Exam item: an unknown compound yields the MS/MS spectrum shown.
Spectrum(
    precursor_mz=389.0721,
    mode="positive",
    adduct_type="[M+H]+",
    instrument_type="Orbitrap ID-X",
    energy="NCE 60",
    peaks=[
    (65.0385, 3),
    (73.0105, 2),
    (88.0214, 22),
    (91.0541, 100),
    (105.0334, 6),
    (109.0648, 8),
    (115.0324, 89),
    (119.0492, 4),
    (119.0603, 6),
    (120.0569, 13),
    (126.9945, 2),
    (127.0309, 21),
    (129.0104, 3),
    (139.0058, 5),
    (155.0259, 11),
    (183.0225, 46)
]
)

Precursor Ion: C19H18ClN2O3S+
Fragments: 183.0225 C7H7N2O2S+; 115.0324 C4H7N2S+; 91.0541 C7H7+
Diagnostic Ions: 91.0541 = benzyl/tropylium
Formula: C19H17ClN2O3S
Smiles: O=c1[nH]c(SCCOc2ccc(Cl)cc2)nc(O)c1Cc1ccccc1
